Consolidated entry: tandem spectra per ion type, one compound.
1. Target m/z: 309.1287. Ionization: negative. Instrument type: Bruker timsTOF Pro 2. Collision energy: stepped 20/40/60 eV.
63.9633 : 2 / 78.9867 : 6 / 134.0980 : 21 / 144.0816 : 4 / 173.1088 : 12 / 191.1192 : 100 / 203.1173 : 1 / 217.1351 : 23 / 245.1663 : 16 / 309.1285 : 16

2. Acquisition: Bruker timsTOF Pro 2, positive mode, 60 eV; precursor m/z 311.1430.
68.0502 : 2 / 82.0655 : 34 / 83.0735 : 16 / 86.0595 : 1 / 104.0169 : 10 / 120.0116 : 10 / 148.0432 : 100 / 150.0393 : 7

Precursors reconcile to 310.1360 from 309.1287 as [M-H]-, 310.1357 from 311.1430 as [M+H]+.
1. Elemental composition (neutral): C15H22N2O3S
2. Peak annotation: from the [M+H]+ precursor, 148.0432 C5H10NO2S+, 120.0116 C3H6NO2S+, 104.0169 C3H6NOS+, 83.0735 C5H9N+, 82.0655 C5H8N+
3. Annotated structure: Cc1cc(C)c(NC(=O)CN2CCS(=O)(=O)CC2)c(C)c1
